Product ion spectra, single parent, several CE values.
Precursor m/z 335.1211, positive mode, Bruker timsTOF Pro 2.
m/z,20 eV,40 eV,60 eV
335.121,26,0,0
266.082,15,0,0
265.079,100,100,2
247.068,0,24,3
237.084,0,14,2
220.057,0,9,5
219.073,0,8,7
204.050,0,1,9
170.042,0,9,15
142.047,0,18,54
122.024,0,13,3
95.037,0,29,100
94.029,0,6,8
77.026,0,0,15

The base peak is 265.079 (C13H11F2N2O2+) when the collision energy is low and 95.037 (C5H5NO+) when it is high.
Question: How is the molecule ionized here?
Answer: [M+H]+
Question: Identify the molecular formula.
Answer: C17H16F2N2O3
Question: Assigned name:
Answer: N-(3,4-difluorophenyl)-N-methyl-2-(oxolan-3-yloxy)pyridine-4-carboxamide
Question: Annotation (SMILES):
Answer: CN(C(=O)c1ccnc(OC2CCOC2)c1)c1ccc(F)c(F)c1
